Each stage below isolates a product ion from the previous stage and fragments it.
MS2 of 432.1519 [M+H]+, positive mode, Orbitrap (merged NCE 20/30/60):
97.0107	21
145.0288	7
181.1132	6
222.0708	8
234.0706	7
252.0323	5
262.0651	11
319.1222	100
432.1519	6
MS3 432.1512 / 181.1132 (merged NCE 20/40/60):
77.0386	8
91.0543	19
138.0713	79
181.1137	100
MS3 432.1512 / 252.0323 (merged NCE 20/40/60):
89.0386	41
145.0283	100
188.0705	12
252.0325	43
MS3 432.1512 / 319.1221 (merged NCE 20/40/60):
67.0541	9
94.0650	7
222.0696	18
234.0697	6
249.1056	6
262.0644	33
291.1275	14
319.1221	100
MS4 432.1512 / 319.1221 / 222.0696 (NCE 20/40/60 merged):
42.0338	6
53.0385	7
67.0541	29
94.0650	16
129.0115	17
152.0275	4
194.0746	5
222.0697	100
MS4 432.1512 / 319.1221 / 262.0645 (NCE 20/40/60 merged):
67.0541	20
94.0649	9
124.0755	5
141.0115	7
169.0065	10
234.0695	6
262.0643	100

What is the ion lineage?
C20H26N5O2S2+, minus C5H7NS gives C15H19N4O2S+, minus C5H7NO gives C10H12N3OS+
C20H26N5O2S2+, minus C5H7NS gives C15H19N4O2S+, minus C3H7N gives C12H12N3O2S+
FORMULA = C20H25N5O2S2
SMILES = O=C(CSc1ccc(N2CCCC(C(=O)NC3CC3)C2)nn1)NCc1cccs1
NAME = N-CYCLOPROPYL-1-{6-[({[(THIOPHEN-2-YL)METHYL]CARBAMOYL}METHYL)SULFANYL]PYRIDAZIN-3-YL}PIPERIDINE-3-CARBOXAMIDE
